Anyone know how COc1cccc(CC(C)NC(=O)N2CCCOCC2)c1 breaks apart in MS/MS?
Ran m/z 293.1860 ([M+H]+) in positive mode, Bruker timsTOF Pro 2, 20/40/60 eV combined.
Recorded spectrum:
74.061: 7
84.045: 3
84.082: 3
91.055: 5
102.092: 100
121.066: 16
128.071: 16
149.097: 4
293.187: 3
